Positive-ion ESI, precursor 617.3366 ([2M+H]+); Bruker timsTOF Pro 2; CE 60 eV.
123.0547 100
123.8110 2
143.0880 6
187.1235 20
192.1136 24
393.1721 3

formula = C18H20N4O
precursor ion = C36H41N8O2+
fragments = 192.1136 C10H14N3O+; 187.1235 C12H15N2+; 123.0547 C6H7N2O+
groups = amide; nitrile; benzene ring; pyrrolidine; pyrazole
smiles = Cc1[nH]nc(C(=O)N2CCCC2C(C#N)c2ccccc2)c1C
name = 2-[1-(4,5-dimethyl-1H-pyrazole-3-carbonyl)pyrrolidin-2-yl]-2-phenylacetonitrile
